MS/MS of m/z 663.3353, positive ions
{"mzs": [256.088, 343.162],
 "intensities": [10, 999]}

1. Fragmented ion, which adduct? [2M+Na]+
2. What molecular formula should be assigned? C17H24N2O4
3. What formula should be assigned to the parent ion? C34H48N4NaO8+
4. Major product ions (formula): 343.162 C17H24N2NaO4+
5. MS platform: Bruker timsTOF Pro 2
6. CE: 40 eV
7. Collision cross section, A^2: 243.7
